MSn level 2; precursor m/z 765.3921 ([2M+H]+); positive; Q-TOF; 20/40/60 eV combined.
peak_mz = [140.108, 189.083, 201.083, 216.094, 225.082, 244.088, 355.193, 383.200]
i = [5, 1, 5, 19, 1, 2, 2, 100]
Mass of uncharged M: 382.1917
Write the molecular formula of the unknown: C20H23FN6O
Determine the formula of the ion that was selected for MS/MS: C40H47F2N12O2+
SMILES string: CC(C)CCn1cc(C(=O)N2CCc3c(ncn3-c3ccc(F)cc3)C2)nn1
